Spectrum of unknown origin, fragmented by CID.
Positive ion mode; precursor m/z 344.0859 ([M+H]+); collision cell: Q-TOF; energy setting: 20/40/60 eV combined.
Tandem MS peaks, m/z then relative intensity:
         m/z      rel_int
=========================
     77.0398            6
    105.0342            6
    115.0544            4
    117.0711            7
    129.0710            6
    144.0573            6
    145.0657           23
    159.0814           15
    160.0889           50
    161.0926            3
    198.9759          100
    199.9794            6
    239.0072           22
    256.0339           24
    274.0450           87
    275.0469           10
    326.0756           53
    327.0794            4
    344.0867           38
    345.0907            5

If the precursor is [M+H]+, then M = 344.0859 - 1.0073 = 343.0786 Da.
Allowing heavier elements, C15H22BrNO3 fits at +0.9 ppm (RDBE 5).
Fragment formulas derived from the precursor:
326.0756 C15H21BrNO2+, loss of water (H2O)
274.0450 C11H17BrNO2+, loss of C4H6O
256.0339 C11H15BrNO+, loss of C4H8O2
239.0072 C11H12BrO+, loss of C4H11NO2
198.9759 C8H8BrO+, loss of C7H15NO2
160.0889 C11H12O+, loss of C4H11BrNO2
145.0657 C10H9O+, loss of C5H14BrNO2
Bond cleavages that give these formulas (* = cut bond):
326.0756 *CC(CNC(=O)CCC)Cc1ccc(OC)c(Br)c1
274.0450 *NCC(CO)Cc1ccc(OC)c(Br)c1
256.0339 *CC(CN*)Cc1ccc(OC)c(Br)c1
239.0072 *CC(C*)Cc1ccc(OC)c(Br)c1
The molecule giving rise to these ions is CCCC(=O)NCC(CO)Cc1ccc(OC)c(Br)c1 (C15H22BrNO3).
